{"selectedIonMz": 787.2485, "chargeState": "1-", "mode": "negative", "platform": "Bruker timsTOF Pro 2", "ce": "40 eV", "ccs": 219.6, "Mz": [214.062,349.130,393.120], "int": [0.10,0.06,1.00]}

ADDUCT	[2M-H]-
FORMULA	C20H18N4O5
SMILES	COc1ccc(N2CC(C(=O)Nc3ccc(-c4noc(=O)[nH]4)cc3)CC2=O)cc1
